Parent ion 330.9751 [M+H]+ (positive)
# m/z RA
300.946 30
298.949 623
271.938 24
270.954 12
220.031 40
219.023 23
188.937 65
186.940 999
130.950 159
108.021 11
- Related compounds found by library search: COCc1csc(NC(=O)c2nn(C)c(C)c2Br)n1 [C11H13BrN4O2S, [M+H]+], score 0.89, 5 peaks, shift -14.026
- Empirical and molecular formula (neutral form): C11H11BrN2O3S
- Which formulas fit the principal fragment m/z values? 298.949 C10H8BrN2O2S+; 220.031 C10H8N2O2S+; 186.940 C6H4BrO2+; 130.950 C4H4Br+
- Enter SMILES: COCc1csc(NC(=O)c2oc(Br)cc2C)n1
- Which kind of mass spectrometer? Bruker timsTOF Pro 2
- Energy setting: 20/40/60 eV combined
- Collision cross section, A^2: 227.9
